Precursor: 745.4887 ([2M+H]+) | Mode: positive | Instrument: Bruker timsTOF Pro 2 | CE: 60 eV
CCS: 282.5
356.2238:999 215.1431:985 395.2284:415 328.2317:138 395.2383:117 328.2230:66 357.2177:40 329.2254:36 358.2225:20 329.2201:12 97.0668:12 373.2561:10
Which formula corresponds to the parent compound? C22H32N2O3. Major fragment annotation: 357.2177 C21H29N2O3+; 356.2238 C22H30NO3+; 215.1431 C15H19O+. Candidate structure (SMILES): CC1(C)CCC(C)(C)c2cc(C(=O)NCC3(C(N)=O)CCOCC3)ccc21.
